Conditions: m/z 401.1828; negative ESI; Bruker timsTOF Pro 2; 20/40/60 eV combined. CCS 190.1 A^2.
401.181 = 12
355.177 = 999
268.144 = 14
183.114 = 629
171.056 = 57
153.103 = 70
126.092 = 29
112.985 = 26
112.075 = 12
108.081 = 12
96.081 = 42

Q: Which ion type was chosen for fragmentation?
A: [M+HCOO]-
Q: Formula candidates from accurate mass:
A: C19H24N4O3 (-0.7 ppm), C19H27ClF2N2 (+4.3 ppm), C15H32O7S (-6.4 ppm); 51 CHNOPSFCl formulas within 10 ppm
Q: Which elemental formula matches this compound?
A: C19H24N4O3
Q: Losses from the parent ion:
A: CH2O2 (formic acid from the adduct) to 355.177
Q: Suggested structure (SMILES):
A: CNC(=O)C12CCOCC1CN(C(=O)Cc1nn(C)c3ccccc13)C2
